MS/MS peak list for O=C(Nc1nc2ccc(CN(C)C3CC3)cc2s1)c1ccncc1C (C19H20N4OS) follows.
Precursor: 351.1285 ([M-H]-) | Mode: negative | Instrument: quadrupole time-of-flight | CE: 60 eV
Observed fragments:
big peaks [> 30 %]	161.0178, 162.0253, 134.0072, 281.0630
mid-size peaks [5–30 %]	177.0120, 121.0002
small peaks [≤ 5 %]	176.0029
